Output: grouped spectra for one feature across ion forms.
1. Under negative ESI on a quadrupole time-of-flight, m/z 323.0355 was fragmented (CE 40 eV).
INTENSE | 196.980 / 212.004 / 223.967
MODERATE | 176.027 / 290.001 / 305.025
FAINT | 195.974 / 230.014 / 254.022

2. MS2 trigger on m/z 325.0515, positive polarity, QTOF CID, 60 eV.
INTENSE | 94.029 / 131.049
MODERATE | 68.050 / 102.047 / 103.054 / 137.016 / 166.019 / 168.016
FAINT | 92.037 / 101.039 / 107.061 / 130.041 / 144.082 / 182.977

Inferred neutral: 324.0428 from 323.0355 as [M-H]-; 324.0442 from 325.0515 as [M+H]+
Formula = C15H14Cl2N2O2
Fragments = from the [M-H]- precursor, 305.025 C15H11Cl2N2O-; 290.001 C14H8Cl2N2O-; 223.967 C10H4Cl2NO-; 212.004 C10H8Cl2N-; 176.027 C10H7ClN-
Smiles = CN(C(=O)c1cc[nH]c1)C1c2cc(Cl)cc(Cl)c2CC1O
Name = N-(4,6-dichloro-2-hydroxy-2,3-dihydro-1H-inden-1-yl)-N-methyl-1H-pyrrole-3-carboxamide
